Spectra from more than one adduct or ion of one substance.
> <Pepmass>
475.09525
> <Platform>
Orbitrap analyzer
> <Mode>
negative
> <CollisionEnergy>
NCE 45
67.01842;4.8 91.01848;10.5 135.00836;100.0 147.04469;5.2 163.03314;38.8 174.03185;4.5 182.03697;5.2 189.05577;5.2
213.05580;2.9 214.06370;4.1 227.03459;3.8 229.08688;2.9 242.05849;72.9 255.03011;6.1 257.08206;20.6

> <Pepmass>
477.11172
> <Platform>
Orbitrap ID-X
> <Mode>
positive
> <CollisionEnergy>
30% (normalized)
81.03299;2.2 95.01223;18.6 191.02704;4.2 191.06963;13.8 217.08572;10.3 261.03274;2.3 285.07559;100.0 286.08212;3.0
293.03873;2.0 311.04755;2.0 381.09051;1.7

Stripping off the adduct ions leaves 476.1025 from 475.09525 as [M-H]-, 476.1044 from 477.11172 as [M+H]+.
Q: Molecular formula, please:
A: C25H20N2O6S
Q: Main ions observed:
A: from the [M+H]+ precursor, 285.07559 C16H13O5+; 191.06963 C11H11O3+; 191.02704 C9H7N2OS+; 95.01223 C5H3O2+
Q: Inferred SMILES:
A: COc1ccc(OC)c(C2C(C(=O)c3ccco3)=C(O)C(=O)N2c2nc3ccc(C)cc3s2)c1
